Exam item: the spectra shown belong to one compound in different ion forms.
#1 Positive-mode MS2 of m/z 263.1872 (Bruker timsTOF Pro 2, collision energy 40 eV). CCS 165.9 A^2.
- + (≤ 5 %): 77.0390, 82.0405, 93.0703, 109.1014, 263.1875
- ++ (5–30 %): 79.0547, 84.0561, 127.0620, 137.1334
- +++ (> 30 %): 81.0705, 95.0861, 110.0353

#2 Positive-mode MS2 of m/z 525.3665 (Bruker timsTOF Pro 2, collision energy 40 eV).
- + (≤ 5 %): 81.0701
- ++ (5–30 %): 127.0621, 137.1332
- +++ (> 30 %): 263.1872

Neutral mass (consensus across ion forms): 262.1799 from 263.1872 as [M+H]+; 262.1796 from 525.3665 as [2M+H]+
{"formula": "C14H22N4O", "fragments": "from the [2M+H]+ precursor, 263.1872 C14H23N4O+, 137.1332 C10H17+, 127.0621 C4H7N4O+, 81.0701 C6H9+", "smiles": "CC1(C)C2CCC1(C)C(NC(=O)Nc1cn[nH]c1)C2"}
